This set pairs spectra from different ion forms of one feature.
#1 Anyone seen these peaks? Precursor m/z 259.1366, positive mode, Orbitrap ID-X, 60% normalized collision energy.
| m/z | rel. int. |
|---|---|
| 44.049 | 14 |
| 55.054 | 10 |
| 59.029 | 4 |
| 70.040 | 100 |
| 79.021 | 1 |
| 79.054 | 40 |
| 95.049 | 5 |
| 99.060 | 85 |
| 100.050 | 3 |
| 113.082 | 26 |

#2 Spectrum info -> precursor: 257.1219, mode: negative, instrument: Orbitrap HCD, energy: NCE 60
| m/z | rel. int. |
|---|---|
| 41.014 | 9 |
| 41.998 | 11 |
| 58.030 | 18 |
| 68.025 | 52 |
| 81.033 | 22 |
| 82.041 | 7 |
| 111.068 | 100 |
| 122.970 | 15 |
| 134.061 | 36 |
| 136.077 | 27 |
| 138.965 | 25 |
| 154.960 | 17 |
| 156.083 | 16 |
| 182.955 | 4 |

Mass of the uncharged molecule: 258.1293 from 259.1366 as [M+H]+; 258.1292 from 257.1219 as [M-H]-.
1. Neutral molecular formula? C11H16F2N4O
2. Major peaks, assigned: from the [M-H]- precursor, 136.077 C8H10NO-, 134.061 C8H8NO-, 111.068 C4H7N4-, 81.033 C3H3N3-, 68.025 C2H2N3-
3. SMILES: CN(Cc1ncn[nH]1)C(=O)C1CCC(F)(F)CC1
